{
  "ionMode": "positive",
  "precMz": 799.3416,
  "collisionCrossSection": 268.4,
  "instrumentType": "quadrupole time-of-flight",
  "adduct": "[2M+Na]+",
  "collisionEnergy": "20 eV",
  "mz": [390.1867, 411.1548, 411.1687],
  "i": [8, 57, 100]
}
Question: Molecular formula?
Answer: C19H24N4O5
